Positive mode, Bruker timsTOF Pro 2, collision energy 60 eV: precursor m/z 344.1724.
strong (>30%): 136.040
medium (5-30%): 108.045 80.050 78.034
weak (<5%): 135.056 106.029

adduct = [M+H]+
formula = C17H21N5O3
smiles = CCOc1ccnc(N2CCN(C(=O)c3cccn(C)c3=O)CC2)n1
name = 3-[4-(4-ethoxypyrimidin-2-yl)piperazine-1-carbonyl]-1-methyl-1,2-dihydropyridin-2-one
